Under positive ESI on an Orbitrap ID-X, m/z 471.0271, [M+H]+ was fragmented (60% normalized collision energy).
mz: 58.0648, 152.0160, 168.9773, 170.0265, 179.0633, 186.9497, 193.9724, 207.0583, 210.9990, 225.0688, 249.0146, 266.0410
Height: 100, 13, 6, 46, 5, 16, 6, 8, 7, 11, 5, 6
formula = C16H19BrN6O2S2
rdbe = 10
groups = amide; tertiary amine; thiophene; pyrazole; aryl bromide
smiles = C1Cc2c(sc(NC(=S)NC(=O)c3c(Br)cnn3C)c2C(N)=O)CN1CC
